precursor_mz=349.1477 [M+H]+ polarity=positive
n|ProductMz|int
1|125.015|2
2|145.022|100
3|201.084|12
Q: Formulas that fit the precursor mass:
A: C17H18F2N4O2 (+1.8 ppm), C11H20N6O7 (+3.1 ppm), C13H27Cl2FN2O3 (+6.2 ppm), C16H26ClFN2OS (-9.8 ppm); 74 CHNOPSFCl formulas within 10 ppm
Q: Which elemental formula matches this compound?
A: C17H18F2N4O2
Q: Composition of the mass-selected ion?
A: C17H19F2N4O2+
Q: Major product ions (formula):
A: 201.084 C9H11F2N2O+; 145.022 C5H3F2N2O+
Q: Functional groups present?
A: amide; lactam; benzene ring; pyrazole
Q: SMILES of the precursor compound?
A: CC(C)Cn1ncc(C(=O)Nc2cccc3c2C(=O)NC3)c1C(F)F
Q: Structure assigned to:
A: 5-(difluoromethyl)-1-(2-methylpropyl)-N-(3-oxo-2,3-dihydro-1H-isoindol-4-yl)-1H-pyrazole-4-carboxamide
Q: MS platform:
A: Bruker timsTOF Pro 2
Q: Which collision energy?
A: 40 eV
Q: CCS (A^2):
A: 177.5
